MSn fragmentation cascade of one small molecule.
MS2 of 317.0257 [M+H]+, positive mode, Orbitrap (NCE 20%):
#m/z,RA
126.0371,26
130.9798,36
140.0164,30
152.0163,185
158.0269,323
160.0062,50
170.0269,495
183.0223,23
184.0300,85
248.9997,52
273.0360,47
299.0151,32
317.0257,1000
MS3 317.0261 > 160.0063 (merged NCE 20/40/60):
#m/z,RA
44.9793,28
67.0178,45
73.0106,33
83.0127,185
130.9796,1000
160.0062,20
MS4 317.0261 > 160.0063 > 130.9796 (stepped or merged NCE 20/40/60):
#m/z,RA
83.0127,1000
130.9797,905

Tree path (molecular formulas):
C11H13N2O5S2+ -(C6H7NO2S)-> C5H6NO3S+ -(CH3N)-> C4H3O3S+
FORMULA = C11H12N2O5S2
SMILES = Cc1nc(CCNS(=O)(=O)c2ccoc2)sc1C(=O)O
